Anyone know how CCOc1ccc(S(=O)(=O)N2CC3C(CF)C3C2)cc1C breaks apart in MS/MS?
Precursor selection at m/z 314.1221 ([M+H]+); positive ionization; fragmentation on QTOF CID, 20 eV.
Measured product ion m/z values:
STRONG [30-100%]: [199.0432 [C9H11O3S+]]
MEDIUM [5-30%]: [135.0811,151.0762,314.1234 [C15H21FNO3S+],114.0723 [C6H9FN+]]
